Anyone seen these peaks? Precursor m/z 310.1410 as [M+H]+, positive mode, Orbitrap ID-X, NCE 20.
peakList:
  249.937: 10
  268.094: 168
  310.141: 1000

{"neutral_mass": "309.1338", "formula": "C15H15N7O", "smiles": "CC(C)n1nc(-c2ccc3oc(N)nc3c2)c2c(N)ncnc21", "name": "Sapanisertib"}
